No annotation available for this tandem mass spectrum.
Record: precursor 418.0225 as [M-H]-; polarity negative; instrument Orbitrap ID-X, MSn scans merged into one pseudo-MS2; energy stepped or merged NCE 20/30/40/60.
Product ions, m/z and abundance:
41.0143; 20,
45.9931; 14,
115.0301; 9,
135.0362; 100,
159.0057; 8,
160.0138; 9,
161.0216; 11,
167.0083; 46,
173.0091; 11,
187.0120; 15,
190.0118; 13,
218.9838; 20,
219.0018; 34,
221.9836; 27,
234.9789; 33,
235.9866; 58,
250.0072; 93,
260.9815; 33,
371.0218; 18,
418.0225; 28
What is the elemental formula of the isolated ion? C14H8F4N5O4S-
Peak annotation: 371.0218 C14H7F4N4O2S-; 190.0118 C7H3F3NO2-; 187.0120 C7H2F3N2O-; 167.0083 C7H4FN2S-; 45.9931 NO2-
What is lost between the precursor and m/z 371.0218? HNO2
Which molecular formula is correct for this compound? C14H9F4N5O4S
List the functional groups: aniline nitrogen, nitro, benzene ring, trifluoromethyl, aryl fluoride
Structure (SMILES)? O=[N+]([O-])c1cc(C(F)(F)F)cc([N+](=O)[O-])c1NNC(=S)Nc1ccc(F)cc1
